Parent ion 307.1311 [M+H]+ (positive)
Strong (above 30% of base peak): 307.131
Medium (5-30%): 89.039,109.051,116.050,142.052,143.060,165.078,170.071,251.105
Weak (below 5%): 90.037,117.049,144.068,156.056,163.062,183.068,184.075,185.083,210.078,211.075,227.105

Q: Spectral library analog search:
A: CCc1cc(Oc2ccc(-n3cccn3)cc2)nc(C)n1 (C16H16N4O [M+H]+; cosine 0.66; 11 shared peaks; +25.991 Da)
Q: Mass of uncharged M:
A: 306.1229
Q: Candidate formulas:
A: C15H18F4O2 (-1.5 ppm), C16H14N6O (+3.0 ppm), C15H24ClFOS (+5.8 ppm), C12H20ClFN4O2 (-6.7 ppm); 43 CHNOPSFCl formulas within 10 ppm
Q: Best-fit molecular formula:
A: C16H14N6O
Q: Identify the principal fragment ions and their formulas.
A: 251.105 C13H11N6+; 165.078 C7H9N4O+; 143.060 C9H7N2+; 142.052 C9H6N2+
Q: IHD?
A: 13
Q: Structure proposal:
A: Cc1nc2ncnn2c(Oc2ccc(-n3cccn3)cc2)c1C
Q: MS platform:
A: Bruker timsTOF Pro 2
Q: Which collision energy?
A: 20/40/60 eV combined
Q: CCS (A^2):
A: 174.2
